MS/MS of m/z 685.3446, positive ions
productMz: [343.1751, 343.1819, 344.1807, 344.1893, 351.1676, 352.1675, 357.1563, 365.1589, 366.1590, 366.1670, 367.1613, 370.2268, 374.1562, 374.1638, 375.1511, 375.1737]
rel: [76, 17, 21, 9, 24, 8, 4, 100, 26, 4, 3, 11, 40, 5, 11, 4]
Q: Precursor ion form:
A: [2M+H]+
Q: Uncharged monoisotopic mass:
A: 342.1692
Q: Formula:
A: C18H22N4O3
Q: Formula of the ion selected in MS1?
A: C36H45N8O6+
Q: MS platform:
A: Bruker timsTOF Pro 2
Q: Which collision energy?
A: 20 eV
Q: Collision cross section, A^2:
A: 257.0
